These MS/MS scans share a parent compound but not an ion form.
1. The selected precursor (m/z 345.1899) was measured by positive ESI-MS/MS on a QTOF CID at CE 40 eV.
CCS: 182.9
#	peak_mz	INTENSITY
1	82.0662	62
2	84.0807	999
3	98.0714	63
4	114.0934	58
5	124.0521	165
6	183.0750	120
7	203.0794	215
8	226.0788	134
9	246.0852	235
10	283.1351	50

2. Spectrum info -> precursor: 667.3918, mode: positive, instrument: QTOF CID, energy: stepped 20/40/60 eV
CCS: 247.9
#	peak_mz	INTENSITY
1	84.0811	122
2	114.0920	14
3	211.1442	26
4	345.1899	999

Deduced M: 322.2007 from 345.1899 as [M+Na]+; 322.2013 from 667.3918 as [2M+Na]+.
FORMULA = C16H26N4O3
FRAGMENTS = from the [2M+Na]+ precursor, 345.1899 C16H26N4NaO3+; 84.0811 C5H10N+
SMILES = CCCc1nc(CN2CC(OC)CC2C(=O)N2CCCC2)no1
